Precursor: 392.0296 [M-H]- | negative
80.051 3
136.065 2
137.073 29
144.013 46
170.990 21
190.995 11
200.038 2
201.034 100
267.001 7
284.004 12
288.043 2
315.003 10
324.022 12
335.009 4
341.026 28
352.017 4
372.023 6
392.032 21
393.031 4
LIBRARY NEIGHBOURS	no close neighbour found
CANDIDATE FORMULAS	C16H12ClN3O7 (+1.3 ppm), C14H14ClF2N3O4S (+1.8 ppm), C14H15Cl2F2N5S (-6.2 ppm); 206 CHNOPSFCl formulas within 10 ppm
FORMULA	C14H14ClF2N3O4S
SMILES	CNC(=O)c1cc(S(=O)(=O)Nc2ccc(OC(F)F)c(Cl)c2)cn1C
INSTRUMENT	Bruker timsTOF Pro 2
COLLISION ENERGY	40 eV
CCS	186.0
